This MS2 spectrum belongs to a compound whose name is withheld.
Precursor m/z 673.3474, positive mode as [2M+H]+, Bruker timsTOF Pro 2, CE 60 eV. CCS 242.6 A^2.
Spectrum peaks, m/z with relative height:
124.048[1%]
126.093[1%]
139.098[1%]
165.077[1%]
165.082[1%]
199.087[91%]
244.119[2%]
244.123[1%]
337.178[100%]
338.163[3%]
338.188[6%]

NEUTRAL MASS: 336.1699
FRAGMENTS: 337.178 C18H21N6O+; 199.087 C12H11N2O+
FORMULA: C18H20N6O
GROUPS: amide; benzene ring; pyrazole
SMILES: CCc1c(C(=O)N2CCn3c(C)nnc3C2)cnn1-c1ccccc1
NAME: 5-ethyl-4-{3-methyl-5H,6H,7H,8H-[1,2,4]triazolo[4,3-a]pyrazine-7-carbonyl}-1-phenyl-1H-pyrazole
